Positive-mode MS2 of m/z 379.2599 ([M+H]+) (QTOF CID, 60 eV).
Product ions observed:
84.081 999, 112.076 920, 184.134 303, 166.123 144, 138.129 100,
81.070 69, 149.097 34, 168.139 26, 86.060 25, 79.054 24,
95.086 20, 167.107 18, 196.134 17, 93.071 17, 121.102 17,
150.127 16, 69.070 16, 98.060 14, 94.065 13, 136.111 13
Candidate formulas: C21H34N2O4 (+2.0 ppm), C14H31FN8O3 (+6.1 ppm), C21H35ClN4 (-6.3 ppm), C18H36ClFN4O (-9.4 ppm); 28 CHNOPSFCl formulas within 10 ppm
So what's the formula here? C21H34N2O4
Please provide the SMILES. CCC(C)C(=O)N1CCCC(C(=O)N2CCC(C(=O)O)C3CCCCC32)C1
